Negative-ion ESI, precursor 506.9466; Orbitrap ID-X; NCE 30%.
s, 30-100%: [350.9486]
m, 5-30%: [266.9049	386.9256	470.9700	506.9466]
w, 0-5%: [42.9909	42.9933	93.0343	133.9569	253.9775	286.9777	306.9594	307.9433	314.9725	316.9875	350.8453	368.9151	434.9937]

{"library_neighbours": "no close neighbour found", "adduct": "[M-H]-", "formula": "C22H12Cl4N2O4", "fragments": "470.9700 C22H10Cl3N2O4-, 386.9256 C15H7Cl4N2O2-, 266.9049 C8H3Cl4N2-", "groups": "ketone; phenol; benzene ring; aryl chloride", "smiles": "O=C(c1ccccc1O)c1[nH]c(Cl)c(Cl)c1-n1c(C(=O)c2ccccc2O)cc(Cl)c1Cl", "name": "Marinopyrrole A", "main_genus": "Streptomyces"}
